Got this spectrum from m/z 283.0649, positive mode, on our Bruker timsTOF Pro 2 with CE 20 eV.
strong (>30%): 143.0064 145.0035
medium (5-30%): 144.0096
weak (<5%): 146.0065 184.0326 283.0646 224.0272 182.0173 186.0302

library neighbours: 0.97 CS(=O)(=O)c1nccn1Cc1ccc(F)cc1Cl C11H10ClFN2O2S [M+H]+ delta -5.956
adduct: [M+H]+
formula: C13H12ClFN2O2
fragments: 143.0064 C7H5ClF+
smiles: Cc1cc(C(=O)N(C)Cc2c(F)cccc2Cl)no1
